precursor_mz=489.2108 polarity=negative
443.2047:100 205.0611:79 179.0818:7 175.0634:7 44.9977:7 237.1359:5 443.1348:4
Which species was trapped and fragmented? [M+HCOO]-. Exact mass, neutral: 444.2121. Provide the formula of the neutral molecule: C21H28N6O5. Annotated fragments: 443.2047 C21H27N6O5-, 205.0611 C10H9N2O3-, 179.0818 C9H11N2O2-. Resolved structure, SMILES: c1c(C(CC)NC(=O)Nc2cnn(CC(=O)N3CC(C)OC(C)C3)c2)cccc1[N+](=O)[O-]. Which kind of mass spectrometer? Orbitrap ID-X. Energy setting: NCE 20%.
